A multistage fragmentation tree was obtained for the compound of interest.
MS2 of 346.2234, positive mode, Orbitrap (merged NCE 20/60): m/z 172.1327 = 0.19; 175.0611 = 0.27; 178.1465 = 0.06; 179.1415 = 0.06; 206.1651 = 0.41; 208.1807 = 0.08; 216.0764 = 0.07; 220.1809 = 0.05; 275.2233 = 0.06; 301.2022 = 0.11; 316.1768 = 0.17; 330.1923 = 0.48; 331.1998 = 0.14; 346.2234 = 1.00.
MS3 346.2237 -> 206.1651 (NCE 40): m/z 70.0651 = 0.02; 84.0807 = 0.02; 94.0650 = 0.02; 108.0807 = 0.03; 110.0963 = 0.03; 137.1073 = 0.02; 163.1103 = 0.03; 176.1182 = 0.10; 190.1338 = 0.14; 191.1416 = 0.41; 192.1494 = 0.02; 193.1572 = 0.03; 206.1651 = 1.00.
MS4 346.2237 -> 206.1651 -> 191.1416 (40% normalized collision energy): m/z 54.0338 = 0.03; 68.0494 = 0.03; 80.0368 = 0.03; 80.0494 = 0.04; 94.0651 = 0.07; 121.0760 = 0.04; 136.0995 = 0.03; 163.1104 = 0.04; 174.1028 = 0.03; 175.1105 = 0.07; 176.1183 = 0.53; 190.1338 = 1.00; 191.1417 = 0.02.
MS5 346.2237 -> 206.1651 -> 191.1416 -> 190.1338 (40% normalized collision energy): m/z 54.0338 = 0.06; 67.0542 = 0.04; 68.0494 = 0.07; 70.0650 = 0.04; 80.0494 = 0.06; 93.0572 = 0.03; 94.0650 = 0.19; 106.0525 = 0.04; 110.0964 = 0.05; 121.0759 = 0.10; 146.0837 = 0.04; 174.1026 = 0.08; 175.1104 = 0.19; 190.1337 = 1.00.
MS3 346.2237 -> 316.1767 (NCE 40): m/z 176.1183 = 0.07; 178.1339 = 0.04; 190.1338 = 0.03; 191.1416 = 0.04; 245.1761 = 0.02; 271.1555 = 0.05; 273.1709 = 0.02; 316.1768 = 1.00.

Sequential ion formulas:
C18H28N5O2+ -(C6H8N2O2)-> C12H20N3+ -(CH3)-> C11H17N3+ -(H)-> C11H16N3+
C18H28N5O2+ -(C2H6)-> C16H22N5O2+
adduct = [M+H]+
formula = C18H27N5O2
smiles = CC(C)c1nc(N2CCCC3(C2)NC(=O)NC3=O)cc(C(C)(C)C)n1
